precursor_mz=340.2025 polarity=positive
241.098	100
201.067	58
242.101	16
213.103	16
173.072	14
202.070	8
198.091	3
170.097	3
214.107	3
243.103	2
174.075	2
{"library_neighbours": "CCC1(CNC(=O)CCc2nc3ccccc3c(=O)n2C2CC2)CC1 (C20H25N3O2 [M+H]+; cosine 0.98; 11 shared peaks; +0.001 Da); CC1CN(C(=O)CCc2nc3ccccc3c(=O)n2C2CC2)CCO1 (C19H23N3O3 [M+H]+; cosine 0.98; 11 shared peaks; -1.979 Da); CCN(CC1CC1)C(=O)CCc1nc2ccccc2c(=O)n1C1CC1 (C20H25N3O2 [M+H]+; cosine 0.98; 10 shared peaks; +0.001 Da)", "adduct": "[M+H]+", "formula": "C20H25N3O2", "fragments": "241.098 C14H13N2O2+, 213.103 C13H13N2O+, 201.067 C11H9N2O2+, 198.091 C13H12NO+, 173.072 C10H9N2O+", "smiles": "CN(CC1CCC1)C(=O)CCc1nc2ccccc2c(=O)n1C1CC1", "instrument": "Bruker timsTOF Pro 2", "collision_energy": "40 eV", "ccs": "185.9"}
